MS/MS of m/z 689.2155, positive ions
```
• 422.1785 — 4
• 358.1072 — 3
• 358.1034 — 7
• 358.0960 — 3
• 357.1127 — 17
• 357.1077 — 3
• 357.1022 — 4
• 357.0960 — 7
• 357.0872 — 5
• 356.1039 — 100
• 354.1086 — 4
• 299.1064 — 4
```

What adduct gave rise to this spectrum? [2M+Na]+. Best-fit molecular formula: C16H19N3O3S. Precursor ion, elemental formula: C32H38N6NaO6S2+. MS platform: Bruker timsTOF Pro 2. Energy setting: 20 eV. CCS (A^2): 257.3.
